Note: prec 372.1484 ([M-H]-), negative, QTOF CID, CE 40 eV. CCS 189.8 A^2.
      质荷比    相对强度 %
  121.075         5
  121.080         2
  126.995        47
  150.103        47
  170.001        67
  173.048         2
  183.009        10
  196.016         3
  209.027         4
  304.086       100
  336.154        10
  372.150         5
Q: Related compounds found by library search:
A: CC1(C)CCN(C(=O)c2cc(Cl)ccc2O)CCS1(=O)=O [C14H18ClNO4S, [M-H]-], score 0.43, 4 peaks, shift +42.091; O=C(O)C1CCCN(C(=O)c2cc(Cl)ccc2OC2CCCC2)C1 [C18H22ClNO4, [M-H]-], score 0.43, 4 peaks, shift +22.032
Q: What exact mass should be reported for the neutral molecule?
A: 373.1557
Q: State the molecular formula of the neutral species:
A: C20H24ClN3O2
Q: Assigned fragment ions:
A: 304.086 C15H15ClN3O2-, 183.009 C8H6ClNO2-, 170.001 C7H5ClNO2-, 150.103 C8H12N3-, 126.995 C6H4ClO-
Q: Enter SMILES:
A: O=C(c1cc(Cl)ccc1OC1CCCC1)N1CCCC(c2ccn[nH]2)C1
